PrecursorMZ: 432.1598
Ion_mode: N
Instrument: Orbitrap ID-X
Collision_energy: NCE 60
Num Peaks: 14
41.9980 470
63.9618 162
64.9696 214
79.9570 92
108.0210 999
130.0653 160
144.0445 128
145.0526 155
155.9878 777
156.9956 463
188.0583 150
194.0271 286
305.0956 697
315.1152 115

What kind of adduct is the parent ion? [M-H]-
Anyone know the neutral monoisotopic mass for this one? 433.1671
m/z 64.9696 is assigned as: HO2S-
What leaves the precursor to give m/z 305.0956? C6H9NO2
Write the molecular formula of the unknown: C21H27N3O5S
Substance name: N-[4-(3-{[2-(CYCLOHEX-1-EN-1-YL)ETHYL]SULFAMOYL}-4-METHOXYPHENYL)-3-METHYL-1,2-OXAZOL-5-YL]ACETAMIDE
Which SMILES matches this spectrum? COc1ccc(-c2c(C)noc2NC(C)=O)cc1S(=O)(=O)NCCC1=CCCCC1
